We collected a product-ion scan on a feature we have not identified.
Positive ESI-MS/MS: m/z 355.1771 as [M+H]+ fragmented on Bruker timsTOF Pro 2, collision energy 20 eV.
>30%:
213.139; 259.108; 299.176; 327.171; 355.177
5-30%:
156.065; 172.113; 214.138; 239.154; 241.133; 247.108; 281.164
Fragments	172.113 C12H14N+
Formula	C19H22N4O3
Groups	amide; alcohol; benzene ring
Smiles	O=C(c1cn(C2COCC2O)nn1)N1CC2(CCCC2)c2ccccc21
